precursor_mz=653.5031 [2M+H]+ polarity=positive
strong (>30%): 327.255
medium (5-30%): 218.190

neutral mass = 326.2470
formula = C20H30N4
precursor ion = C40H61N8+
fragments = 327.255 C20H31N4+; 218.190 C15H24N+
rdbe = 8
groups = secondary amine, benzene ring
smiles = CC(C)Cc1ccc(CNC(c2nnc3n2CCC3)C(C)C)cc1
instrument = Bruker timsTOF Pro 2
collision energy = 20 eV
ccs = 263.2
